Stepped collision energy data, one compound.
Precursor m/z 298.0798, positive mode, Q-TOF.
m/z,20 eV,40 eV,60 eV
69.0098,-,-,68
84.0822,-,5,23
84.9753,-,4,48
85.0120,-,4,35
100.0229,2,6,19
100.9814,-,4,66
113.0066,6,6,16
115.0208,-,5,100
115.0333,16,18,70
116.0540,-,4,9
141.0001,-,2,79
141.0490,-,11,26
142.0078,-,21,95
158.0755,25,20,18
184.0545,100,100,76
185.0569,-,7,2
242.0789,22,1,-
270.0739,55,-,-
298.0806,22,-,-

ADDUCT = [M+H]+
FORMULA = C11H15N5OS2
SMILES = CCc1nnsc1C(=O)Nc1nnc(CC(C)C)s1
NAME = 4-ethyl-N-[5-(2-methylpropyl)-1,3,4-thiadiazol-2-yl]-1,2,3-thiadiazole-5-carboxamide
